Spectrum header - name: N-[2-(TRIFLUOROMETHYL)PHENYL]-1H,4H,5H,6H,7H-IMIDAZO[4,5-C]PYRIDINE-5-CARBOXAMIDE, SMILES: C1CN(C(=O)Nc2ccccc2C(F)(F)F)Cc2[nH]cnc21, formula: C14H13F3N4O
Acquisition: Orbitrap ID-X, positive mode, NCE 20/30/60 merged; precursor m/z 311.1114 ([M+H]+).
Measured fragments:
{"ions": [[311.112,100,"C14H14F3N4O+"],[107.060,68,"C6H7N2+"],[150.066,45,"C7H8N3O+"],[95.060,42,"C5H7N2+"],[124.087,41,"C6H10N3+"],[80.049,40,"C5H6N+"],[168.025,12,"C8H4F2NO+"],[251.093,12,"C14H11N4O+"],[185.052,11,"C8H7F2N2O+"],[271.099,9,"C14H12FN4O+"],[83.060,7,"C4H7N2+"],[165.046,5,"C8H6FN2O+"],[145.039,5,"C8H5N2O+"],[53.038,5],[291.106,4,"C14H13F2N4O+"],[81.044,4,"C4H5N2+"]]}
